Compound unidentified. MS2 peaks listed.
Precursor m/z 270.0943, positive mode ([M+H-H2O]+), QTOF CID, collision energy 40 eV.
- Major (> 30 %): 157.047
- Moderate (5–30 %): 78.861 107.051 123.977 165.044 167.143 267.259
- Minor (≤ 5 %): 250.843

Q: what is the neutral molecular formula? C13H15F2NO4. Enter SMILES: N(CC(C)C(=O)O)C(=O)Cc1ccc(OC(F)F)cc1.
